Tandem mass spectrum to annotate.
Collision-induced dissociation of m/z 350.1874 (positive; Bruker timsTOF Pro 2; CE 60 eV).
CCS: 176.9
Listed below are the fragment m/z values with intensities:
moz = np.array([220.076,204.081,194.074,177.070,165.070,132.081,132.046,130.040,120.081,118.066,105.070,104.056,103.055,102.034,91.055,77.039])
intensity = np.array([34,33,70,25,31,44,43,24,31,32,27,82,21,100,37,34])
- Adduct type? [M+H]+
- Determine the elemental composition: C21H23N3O2
- SMILES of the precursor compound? N#Cc1ccc(OCC(=O)NCc2cccc(CN3CCCC3)c2)cc1
